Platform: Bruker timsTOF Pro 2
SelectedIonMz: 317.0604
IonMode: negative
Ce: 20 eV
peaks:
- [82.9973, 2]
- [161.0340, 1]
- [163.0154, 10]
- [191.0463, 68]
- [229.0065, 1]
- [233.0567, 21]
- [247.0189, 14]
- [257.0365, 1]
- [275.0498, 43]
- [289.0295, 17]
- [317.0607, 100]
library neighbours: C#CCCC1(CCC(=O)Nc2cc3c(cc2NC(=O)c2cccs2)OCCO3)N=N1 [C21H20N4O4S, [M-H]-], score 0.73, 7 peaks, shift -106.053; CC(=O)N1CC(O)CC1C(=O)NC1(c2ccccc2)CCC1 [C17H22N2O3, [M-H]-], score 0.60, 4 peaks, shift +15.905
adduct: [M-H]-
candidate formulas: C15H14N2O4S (+0.8 ppm), C11H21F2O2PS2 (-3.7 ppm), C10H14F4N2O3S (+4.9 ppm), C8H14F3N4O4P (-8.8 ppm); 80 CHNOPSFCl formulas within 10 ppm
formula: C15H14N2O4S
smiles: CC(=O)Nc1cc2c(cc1NC(=O)c1cccs1)OCCO2
